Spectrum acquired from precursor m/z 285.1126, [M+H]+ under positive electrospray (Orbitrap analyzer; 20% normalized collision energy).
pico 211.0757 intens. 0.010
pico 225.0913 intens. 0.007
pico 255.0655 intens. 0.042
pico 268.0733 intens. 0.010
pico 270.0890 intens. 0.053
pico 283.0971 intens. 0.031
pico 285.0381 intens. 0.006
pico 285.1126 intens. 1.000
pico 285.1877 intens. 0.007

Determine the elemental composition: C17H16O4
Major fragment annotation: 270.0890 C16H14O4+, 255.0655 C15H11O4+
Structural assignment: C=CC(C)(C)c1c2ccoc2c(OC)c2oc(=O)ccc12
Substance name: Benahorin
Source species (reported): Ruta pinnata
